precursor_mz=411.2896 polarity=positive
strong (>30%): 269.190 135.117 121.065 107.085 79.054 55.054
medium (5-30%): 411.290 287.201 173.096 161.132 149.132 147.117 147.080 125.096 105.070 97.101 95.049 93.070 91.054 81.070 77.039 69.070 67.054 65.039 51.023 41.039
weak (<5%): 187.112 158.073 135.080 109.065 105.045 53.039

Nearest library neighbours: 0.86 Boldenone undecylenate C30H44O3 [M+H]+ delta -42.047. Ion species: [M+H]+. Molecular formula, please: C27H38O3. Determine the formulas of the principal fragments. 269.190 C19H25O+; 135.117 C10H15+; 125.096 C8H13O+; 121.065 C8H9O+; 107.085 C8H11+; 93.070 C7H9+; 79.054 C6H7+; 55.054 C4H7+. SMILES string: CC12C=CC(=O)C=C1CCC1C2CCC2(C)C(OC(=O)CCC3CCCC3)CCC12. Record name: Boldenone Cypionate. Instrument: Orbitrap ID-X, MSn scans merged into one pseudo-MS2. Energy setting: merged NCE 20/30/40/60.
